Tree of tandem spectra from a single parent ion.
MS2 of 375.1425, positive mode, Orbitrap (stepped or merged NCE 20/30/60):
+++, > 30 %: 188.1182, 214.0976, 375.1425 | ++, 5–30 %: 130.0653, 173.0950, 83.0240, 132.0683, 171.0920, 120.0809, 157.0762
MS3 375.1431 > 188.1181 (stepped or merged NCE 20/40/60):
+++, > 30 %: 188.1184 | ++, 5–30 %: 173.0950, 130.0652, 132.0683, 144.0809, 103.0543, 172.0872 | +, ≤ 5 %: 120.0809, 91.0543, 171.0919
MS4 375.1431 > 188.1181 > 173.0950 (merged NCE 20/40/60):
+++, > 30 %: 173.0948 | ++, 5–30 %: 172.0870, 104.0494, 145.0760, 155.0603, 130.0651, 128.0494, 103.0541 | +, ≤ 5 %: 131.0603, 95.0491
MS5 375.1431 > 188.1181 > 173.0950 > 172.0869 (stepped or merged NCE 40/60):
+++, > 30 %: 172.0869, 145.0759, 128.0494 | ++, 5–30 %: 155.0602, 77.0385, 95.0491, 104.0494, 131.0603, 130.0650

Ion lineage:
C19H18F3N4O+ -(C8H4F3NO)-> C11H14N3+ -(CH3)-> C10H11N3+ -(H)-> C10H10N3+
{"adduct": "[M+H]+", "formula": "C19H17F3N4O", "smiles": "Cc1nn(C)c(NC(=O)NCc2cc(F)c(F)c(F)c2)c1-c1ccccc1"}
